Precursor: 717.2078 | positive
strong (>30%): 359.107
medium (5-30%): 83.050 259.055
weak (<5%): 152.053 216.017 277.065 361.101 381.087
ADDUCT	[2M+H]+
FORMULA	C15H19FN2O5S
PRECURSOR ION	C30H39F2N4O10S2+
FRAGMENTS	359.107 C15H20FN2O5S+; 259.055 C10H12FN2O3S+; 83.050 C5H7O+
GROUPS	amide, sulfonamide, benzene ring, morpholine, aryl fluoride
SMILES	C1CC2(COCCN2S(=O)(=O)c2ccc(F)c(NC(C)=O)c2)CO1
INSTRUMENT	Bruker timsTOF Pro 2
COLLISION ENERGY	20/40/60 eV combined
CCS	238.7
